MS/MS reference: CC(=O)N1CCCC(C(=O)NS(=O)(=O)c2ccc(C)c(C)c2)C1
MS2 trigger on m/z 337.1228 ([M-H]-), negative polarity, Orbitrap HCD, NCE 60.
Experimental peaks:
strong (>30%): 41.9981 63.9620 84.0450 120.0815 121.0655 169.0324 184.0433 295.1119
